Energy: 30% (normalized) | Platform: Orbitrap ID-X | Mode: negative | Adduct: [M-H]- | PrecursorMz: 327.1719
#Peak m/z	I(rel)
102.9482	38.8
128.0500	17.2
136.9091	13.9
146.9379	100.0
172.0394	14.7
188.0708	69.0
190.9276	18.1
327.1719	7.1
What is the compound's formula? C19H24N2O3.
